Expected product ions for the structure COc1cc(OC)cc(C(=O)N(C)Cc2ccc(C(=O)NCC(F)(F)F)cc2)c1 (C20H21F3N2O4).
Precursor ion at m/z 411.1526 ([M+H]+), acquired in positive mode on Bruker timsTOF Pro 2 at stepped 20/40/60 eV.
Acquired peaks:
90.0467:8[C7H6+] 107.0495:7[C7H7O+] 118.0421:10 119.0731:7[C8H9N+] 122.0371:7 137.0603:9[C8H9O2+] 165.0557:29 168.0626:9 178.0868:8[C10H12NO2+] 188.0686:87[C9H9F3N+] 216.0635:63[C10H9F3NO+] 224.0824:5 255.1018:10[C16H15O3+] 312.1231:7[C18H18NO4+] 380.1112:6[C19H17F3NO4+] 411.1536:100[C20H22F3N2O4+]
